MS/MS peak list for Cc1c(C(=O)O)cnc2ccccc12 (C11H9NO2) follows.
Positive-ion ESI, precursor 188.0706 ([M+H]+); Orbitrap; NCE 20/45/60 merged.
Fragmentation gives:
strong (>30%): 115.054 142.065 188.070
medium (5-30%): 160.076 170.060
weak (<5%): 143.073 144.081
